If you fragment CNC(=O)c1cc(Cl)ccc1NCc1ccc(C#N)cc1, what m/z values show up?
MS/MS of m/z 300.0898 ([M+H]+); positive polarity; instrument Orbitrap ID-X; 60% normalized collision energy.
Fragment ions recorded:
MAJOR [over 30%]: 116.0495,166.0055. MODERATE [5 to 30%]: 89.0385,130.0288,130.0401,138.0105,205.0763,234.0789. MINOR [up to 5%]: 95.0491,120.0444,125.0027,129.0102,140.0262,154.0055,233.0712.
